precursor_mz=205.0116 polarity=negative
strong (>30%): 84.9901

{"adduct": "[M-H]-", "neutral_mass": "206.0191", "formula": "C8H5F3O3", "smiles": "O=C(O)c1ccccc1OC(F)(F)F", "name": "2-(Trifluoromethoxy)benzoic acid", "instrument": "Orbitrap ID-X", "collision_energy": "NCE 60"}
